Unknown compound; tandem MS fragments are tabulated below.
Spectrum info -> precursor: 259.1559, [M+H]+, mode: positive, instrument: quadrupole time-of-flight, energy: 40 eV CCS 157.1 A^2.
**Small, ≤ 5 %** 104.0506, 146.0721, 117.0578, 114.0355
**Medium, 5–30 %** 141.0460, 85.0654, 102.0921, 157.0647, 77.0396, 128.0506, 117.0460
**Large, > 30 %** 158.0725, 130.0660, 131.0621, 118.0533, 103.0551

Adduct [M+H]+ -> M = 259.1559 - 1.0073 = 258.1486 Da
10 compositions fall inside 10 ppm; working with C14H18N4O (+2.2 ppm; RDBE 8).
Main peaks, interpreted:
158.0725 C9H8N3+, loss of C5H11NO
141.0460 C9H5N2+, loss of C5H14N2O
131.0621 C8H7N2+, loss of C6H12N2O
118.0533 C7H6N2+, loss of C7H13N2O
85.0654 C5H9O+, loss of C9H10N4
The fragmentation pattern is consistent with c1cncc(-c2n[nH]cc2CNCC2CCCO2)c1, formula C14H18N4O.
